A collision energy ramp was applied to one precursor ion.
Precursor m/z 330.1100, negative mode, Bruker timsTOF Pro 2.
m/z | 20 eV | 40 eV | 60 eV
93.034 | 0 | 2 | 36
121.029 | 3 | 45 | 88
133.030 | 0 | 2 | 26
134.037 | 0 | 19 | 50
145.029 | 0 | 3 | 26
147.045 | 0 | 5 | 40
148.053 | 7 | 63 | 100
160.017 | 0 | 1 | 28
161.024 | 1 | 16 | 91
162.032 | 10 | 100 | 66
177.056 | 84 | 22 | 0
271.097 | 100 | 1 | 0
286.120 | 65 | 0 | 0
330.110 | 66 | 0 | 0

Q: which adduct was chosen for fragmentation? [M-H]-. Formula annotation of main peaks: 286.120 C15H16N3O3-; 177.056 C10H9O3-; 162.032 C7H4N3O2-; 160.017 C7H2N3O2-; 148.053 C7H6N3O-; 147.045 C9H7O2-; 145.029 C9H5O2-; 134.037 C6H4N3O-. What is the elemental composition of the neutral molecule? C16H17N3O5. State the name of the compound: 2-[4-(6-methoxy-3,4-dihydro-2H-1-benzopyran-3-amido)-1H-pyrazol-1-yl]acetic acid. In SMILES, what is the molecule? COc1ccc2c(c1)CC(C(=O)Nc1cnn(CC(=O)O)c1)CO2.
